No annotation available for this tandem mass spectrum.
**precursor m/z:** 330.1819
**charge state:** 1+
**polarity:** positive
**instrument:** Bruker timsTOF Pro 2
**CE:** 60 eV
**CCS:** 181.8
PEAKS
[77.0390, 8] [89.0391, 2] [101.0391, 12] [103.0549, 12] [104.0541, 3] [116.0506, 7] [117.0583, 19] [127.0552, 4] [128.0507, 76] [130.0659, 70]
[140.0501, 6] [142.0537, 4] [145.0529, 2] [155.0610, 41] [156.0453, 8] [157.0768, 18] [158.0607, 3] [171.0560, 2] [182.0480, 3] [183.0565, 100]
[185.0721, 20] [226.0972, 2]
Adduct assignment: [M+H]+. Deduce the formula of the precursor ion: C18H24N3O3+. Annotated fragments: 185.0721 C11H9N2O+, 183.0565 C11H7N2O+, 157.0768 C10H9N2+, 156.0453 C10H6NO+, 155.0610 C10H7N2+, 140.0501 C10H6N+, 128.0507 C9H6N+, 77.0390 C6H5+. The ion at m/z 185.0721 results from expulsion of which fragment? C7H15NO2. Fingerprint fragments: 77.0390 = phenyl. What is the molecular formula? C18H23N3O3. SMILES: CCOC1(C)CN(C(=O)c2cnn(-c3ccccc3)c2COC)C1.
